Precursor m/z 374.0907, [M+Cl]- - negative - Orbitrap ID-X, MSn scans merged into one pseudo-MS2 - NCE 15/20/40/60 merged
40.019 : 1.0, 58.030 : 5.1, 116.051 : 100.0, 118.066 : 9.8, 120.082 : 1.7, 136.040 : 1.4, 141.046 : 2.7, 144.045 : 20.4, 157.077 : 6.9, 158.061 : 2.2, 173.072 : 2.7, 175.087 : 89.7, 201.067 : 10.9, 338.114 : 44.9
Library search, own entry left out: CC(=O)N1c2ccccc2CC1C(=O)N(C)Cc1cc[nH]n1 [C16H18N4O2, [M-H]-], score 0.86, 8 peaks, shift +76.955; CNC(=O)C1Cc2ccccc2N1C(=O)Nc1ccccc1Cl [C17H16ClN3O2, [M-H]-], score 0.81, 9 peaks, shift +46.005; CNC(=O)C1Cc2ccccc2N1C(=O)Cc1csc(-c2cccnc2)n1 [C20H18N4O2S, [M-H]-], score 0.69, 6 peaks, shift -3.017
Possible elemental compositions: C18H17N3O4 (-1.8 ppm), C17H20F2NO2P (+3.9 ppm), C11H22FN5O2S2 (+4.1 ppm), C11H23ClN5O3P (-4.1 ppm); 31 CHNOPSFCl formulas within 5 ppm
Elemental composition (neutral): C18H17N3O4
Fragment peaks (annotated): 338.114 C18H16N3O4-, 175.087 C10H11N2O-, 116.051 C8H6N-
Mass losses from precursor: ClH (hydrogen chloride) to 338.114
How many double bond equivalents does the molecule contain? 12
Annotated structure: CNC(=O)C1Cc2ccccc2N1C(=O)Nc1ccc2c(c1)OCO2
